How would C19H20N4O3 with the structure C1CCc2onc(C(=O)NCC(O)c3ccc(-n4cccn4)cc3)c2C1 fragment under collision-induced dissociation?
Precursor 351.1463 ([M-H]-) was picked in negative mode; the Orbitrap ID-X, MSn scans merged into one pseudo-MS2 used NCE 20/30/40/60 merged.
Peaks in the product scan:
41.003 / 30 <C2HO->
41.998 / 53 <CNO->
52.019 / 200 <C3H2N->
66.034 / 345 <C4H4N->
94.029 / 35 <C5H4NO->
120.045 / 42 <C7H6NO->
122.061 / 1000 <C7H8NO->
200.082 / 26
228.076 / 44
